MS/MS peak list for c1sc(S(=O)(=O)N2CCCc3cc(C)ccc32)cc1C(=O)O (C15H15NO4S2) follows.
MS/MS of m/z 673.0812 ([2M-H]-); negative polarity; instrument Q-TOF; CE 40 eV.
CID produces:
80.981,15 [C4HS-]  146.097,27 [C10H12N-]  210.059,100 [C10H12NO2S-]  336.036,62 [C15H14NO4S2-]
